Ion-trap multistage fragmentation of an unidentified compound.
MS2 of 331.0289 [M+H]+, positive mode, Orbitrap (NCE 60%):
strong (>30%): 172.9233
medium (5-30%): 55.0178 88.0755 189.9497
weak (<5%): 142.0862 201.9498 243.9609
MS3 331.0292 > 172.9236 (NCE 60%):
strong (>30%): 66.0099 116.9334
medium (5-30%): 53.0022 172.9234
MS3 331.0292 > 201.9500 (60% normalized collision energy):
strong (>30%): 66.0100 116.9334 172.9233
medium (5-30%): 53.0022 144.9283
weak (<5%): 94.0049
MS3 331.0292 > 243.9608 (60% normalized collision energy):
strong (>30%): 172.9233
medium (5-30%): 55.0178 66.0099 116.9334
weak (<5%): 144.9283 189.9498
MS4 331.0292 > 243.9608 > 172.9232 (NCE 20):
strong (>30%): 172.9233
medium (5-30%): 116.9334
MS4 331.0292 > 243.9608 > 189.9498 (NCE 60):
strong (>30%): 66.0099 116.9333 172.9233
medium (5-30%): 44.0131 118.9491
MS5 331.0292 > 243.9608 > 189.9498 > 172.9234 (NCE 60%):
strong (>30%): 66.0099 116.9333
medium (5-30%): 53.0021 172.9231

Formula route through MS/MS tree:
C12H16BrN2O4+ -(C7H14N2O2)-> C5H2BrO2+
C12H16BrN2O4+ -(C6H11NO2)-> C6H5BrNO2+
C12H16BrN2O4+ -(C4H9NO)-> C8H7BrNO3+ -(C3H5NO)-> C5H2BrO2+
C12H16BrN2O4+ -(C4H9NO)-> C8H7BrNO3+ -(C3H2O)-> C5H5BrNO2+ -(H3N)-> C5H2BrO2+
What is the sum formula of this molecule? C12H15BrN2O4
Molecular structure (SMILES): C1COCCN1C(=O)CCNC(=O)c1ccc(Br)o1
